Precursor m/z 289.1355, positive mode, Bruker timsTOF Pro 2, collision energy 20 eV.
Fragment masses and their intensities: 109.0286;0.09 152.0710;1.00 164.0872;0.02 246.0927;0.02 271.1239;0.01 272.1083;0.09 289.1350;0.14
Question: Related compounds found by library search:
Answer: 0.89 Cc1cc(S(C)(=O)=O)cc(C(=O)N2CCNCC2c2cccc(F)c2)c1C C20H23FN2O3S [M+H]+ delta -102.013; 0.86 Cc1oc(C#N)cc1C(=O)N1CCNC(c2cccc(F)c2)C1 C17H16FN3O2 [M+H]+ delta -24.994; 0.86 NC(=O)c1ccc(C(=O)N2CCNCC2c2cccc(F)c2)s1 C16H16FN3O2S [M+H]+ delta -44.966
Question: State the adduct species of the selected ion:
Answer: [M+H]+
Question: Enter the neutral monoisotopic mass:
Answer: 288.1274
Question: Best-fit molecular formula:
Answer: C16H17FN2O2
Question: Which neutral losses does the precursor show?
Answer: H3N (ammonia) to 272.1083
Question: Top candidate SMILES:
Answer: Cc1ccoc1C(=O)N1CCNC(c2cccc(F)c2)C1
